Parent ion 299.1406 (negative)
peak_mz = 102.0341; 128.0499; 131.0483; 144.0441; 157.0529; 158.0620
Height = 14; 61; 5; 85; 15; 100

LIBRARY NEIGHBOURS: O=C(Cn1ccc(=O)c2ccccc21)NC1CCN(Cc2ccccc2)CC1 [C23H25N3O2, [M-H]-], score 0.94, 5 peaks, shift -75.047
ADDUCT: [M-H]-
FORMULA: C17H20N2O3
FRAGMENTS: 158.0620 C10H8NO-, 157.0529 C10H7NO-, 144.0441 C9H6NO-, 128.0499 C9H6N-
NAME: 2-(4-oxo-1,4-dihydroquinolin-1-yl)-N-[2-(oxolan-2-yl)ethyl]acetamide
SMILES: O=C(Cn1ccc(=O)c2ccccc21)NCCC1CCCO1
INSTRUMENT: Bruker timsTOF Pro 2
COLLISION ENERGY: 40 eV
CCS: 172.6
